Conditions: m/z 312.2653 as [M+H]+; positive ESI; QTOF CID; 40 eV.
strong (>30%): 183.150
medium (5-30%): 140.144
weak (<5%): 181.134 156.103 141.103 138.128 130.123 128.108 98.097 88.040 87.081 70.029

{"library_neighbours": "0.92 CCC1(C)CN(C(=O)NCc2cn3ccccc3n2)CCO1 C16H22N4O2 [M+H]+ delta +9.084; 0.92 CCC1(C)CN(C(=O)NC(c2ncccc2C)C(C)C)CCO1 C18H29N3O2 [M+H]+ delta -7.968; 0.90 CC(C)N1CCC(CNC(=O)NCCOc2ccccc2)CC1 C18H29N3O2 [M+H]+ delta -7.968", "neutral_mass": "311.2573", "formula": "C17H33N3O2", "precursor_ion": "C17H34N3O2+", "smiles": "CCCN1CCC(CNC(=O)N2CCOC(C)(CC)C2)CC1", "name": "2-ethyl-2-methyl-N-[(1-propylpiperidin-4-yl)methyl]morpholine-4-carboxamide"}
